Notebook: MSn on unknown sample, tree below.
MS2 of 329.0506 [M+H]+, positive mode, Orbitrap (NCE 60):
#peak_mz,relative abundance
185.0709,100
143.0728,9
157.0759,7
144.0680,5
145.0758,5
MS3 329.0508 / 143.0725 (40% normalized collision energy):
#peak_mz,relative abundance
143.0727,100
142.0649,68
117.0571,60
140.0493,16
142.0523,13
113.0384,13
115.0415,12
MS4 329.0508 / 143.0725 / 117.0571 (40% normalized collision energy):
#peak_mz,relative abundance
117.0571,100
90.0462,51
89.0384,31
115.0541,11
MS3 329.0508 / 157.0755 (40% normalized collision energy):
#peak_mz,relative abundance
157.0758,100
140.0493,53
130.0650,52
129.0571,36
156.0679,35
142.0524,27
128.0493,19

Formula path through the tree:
C17H14ClN2OS+, minus C7H5ClOS gives C10H9N2+
Question: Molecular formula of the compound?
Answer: C17H13ClN2OS
Question: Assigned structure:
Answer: O=C(CSc1ccc(Cl)cc1)Nc1cccc2ncccc12
Question: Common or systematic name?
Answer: 2-[(4-chlorophenyl)sulfanyl]-N-(5-quinolinyl)acetamide
